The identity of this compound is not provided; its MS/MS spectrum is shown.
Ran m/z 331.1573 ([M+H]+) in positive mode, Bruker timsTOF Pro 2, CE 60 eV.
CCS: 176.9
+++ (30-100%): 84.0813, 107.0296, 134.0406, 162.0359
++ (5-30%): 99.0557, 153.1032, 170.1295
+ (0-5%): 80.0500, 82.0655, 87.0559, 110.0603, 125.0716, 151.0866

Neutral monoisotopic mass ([M+H]+): 331.1573 - 1.0073 = 330.1500 Da
Of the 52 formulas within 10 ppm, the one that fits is C17H19FN4O2 (+2.5 ppm, RDBE 10).
Taking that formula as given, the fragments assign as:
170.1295 C8H16N3O+, loss of C9H4FNO
162.0359 C9H5FNO+, loss of C8H15N3O
134.0406 C8H5FN+, loss of C9H15N3O2
99.0557 C4H7N2O+, loss of C13H13FN2O
87.0559 C3H7N2O+, loss of C14H13FN2O
84.0813 C5H10N+, loss of C12H10FN3O2; tetrahydropyridinium (piperidine type)
82.0655 C5H8N+, loss of C12H12FN3O2
Matched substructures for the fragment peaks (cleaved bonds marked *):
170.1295 *N1CCCC(N2CCNC2=O)C1
162.0359 *C(=O)c1cc2c(F)cccc2[nH]1
134.0406 *c1cc2c(F)cccc2[nH]1
99.0557 *C(*)N1CCNC1=O
Final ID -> O=C(c1cc2c(F)cccc2[nH]1)N1CCCC(N2CCNC2=O)C1 | C17H19FN4O2
